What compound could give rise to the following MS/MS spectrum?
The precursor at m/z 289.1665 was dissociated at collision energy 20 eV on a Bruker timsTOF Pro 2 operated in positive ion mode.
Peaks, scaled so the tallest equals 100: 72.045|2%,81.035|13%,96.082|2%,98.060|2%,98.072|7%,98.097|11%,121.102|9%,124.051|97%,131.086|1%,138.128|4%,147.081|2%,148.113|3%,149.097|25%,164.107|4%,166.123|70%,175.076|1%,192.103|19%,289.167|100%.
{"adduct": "[M+H]+", "formula": "C15H20N4O2", "smiles": "Cn1nccc1NC(=O)N1CCCCCC1c1ccco1", "name": "2-(furan-2-yl)-N-(1-methyl-1H-pyrazol-5-yl)azepane-1-carboxamide"}
